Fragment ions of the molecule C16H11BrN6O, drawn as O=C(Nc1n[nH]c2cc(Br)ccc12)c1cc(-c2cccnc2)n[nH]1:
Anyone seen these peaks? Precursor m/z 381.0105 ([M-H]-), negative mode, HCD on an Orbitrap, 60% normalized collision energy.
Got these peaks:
m/z | I(rel)
:--- | :---
78.9180 | 100
105.0449 | 3
144.0557 | 4
209.9655 | 29
235.9448 | 15
